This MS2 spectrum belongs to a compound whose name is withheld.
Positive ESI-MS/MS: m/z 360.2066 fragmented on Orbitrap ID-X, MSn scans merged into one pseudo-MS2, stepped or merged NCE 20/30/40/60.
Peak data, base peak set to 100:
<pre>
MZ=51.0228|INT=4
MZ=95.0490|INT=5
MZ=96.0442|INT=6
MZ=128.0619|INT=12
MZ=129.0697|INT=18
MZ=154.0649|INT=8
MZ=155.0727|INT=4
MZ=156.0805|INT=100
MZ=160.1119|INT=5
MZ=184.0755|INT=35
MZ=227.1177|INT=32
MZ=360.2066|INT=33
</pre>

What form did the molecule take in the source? [M+H]+
Identify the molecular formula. C23H25N3O
Which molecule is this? 2-(1-PHENYL-1H-PYRROL-2-YL)-N-[2-(1,2,3,4-TETRAHYDROISOQUINOLIN-2-YL)ETHYL]ACETAMIDE
Putative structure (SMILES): c1ccccc1-n1cccc1CC(=O)NCCN1CCc2ccccc2C1
